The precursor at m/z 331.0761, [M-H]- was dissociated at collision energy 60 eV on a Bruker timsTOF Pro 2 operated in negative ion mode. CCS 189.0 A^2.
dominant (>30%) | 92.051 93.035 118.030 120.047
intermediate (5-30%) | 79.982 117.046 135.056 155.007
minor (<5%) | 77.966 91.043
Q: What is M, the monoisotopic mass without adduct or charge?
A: 332.0831
Q: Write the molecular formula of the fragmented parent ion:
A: C16H15N2O4S-
Q: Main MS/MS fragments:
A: 120.047 C7H6NO-; 118.030 C7H4NO-; 93.035 C6H5O-
Q: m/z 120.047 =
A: C7H6NO-
Q: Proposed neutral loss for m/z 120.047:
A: C9H9NO3S
Q: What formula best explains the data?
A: C16H16N2O4S
Q: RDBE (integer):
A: 10
Q: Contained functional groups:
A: amide, sulfonamide, benzene ring
Q: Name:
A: N-(3,4-dihydro-2H-1-benzopyran-4-yl)-4-sulfamoylbenzamide
Q: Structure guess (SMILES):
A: NS(=O)(=O)c1ccc(C(=O)NC2CCOc3ccccc32)cc1
